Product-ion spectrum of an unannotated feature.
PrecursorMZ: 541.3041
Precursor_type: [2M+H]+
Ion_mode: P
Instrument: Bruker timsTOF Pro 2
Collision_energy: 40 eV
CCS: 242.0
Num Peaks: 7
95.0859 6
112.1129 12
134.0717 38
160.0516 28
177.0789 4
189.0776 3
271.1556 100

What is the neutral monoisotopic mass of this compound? 270.1481. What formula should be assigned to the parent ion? C30H37N8O2+. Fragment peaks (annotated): 271.1556 C15H19N4O+; 160.0516 C8H6N3O+; 134.0717 C7H8N3+. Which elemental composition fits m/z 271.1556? C15H19N4O+. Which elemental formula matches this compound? C15H18N4O. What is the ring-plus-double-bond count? 9. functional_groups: urea; pyridine; pyrazole. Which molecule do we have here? 3-[(1RS,1'RS&,2SR,2'RS&)-2'-methyl-[1,1'-bi(cyclopropane)]-2-yl]-1-{pyrazolo[1,5-a]pyridin-3-yl}urea. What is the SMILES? CC1CC1C1CC1NC(=O)Nc1cnn2ccccc12.
